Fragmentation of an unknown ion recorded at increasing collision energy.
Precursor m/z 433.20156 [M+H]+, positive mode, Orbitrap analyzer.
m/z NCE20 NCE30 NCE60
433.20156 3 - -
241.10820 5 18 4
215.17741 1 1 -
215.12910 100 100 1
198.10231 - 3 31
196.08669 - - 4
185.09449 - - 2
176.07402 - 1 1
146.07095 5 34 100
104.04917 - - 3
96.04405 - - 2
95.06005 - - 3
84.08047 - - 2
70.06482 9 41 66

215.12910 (C12H15N4+) is most intense at low collision energy but is overtaken by 146.07095 (C8H8N3+) at high collision energy.
{"fragments": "241.10820 C13H13N4O+, 215.12910 C12H15N4+, 198.10231 C12H12N3+, 146.07095 C8H8N3+, 70.06482 C4H8N+", "formula": "C20H28N6O3S", "smiles": "CCS(=O)(=O)N1CCC(NC(=O)N2CCCC2c2nc(-c3ccccc3)n[nH]2)CC1"}
